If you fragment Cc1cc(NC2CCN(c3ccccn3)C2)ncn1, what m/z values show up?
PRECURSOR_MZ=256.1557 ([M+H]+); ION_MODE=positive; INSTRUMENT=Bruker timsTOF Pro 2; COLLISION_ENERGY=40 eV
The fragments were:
m/z 78.034 (I 416) | m/z 80.050 (I 43) | m/z 95.061 (I 66) | m/z 105.045 (I 68) | m/z 107.061 (I 319) | m/z 110.072 (I 181) |
m/z 118.065 (I 82) | m/z 119.061 (I 227) | m/z 130.066 (I 99) | m/z 131.061 (I 168) | m/z 132.068 (I 473) | m/z 134.072 (I 244) |
m/z 145.076 (I 164) | m/z 147.091 (I 999) | m/z 150.103 (I 47) | m/z 162.103 (I 197)
Collision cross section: 161.4
